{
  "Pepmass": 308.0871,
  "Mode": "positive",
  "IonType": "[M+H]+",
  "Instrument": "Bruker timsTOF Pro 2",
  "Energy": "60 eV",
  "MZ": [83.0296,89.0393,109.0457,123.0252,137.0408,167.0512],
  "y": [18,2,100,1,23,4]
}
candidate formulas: C9H17F3NO5P (+0.6 ppm), C14H14FN3O2S (+2.4 ppm), C14H17N3OS2 (-4.8 ppm), C11H18FN3O2S2 (-8.5 ppm); 51 CHNOPSFCl formulas within 10 ppm
formula: C14H14FN3O2S
smiles: COC(=O)c1cc(F)ccc1CSc1nncn1C1CC1
name: methyl 2-{[(4-cyclopropyl-4H-1,2,4-triazol-3-yl)sulfanyl]methyl}-5-fluorobenzoate
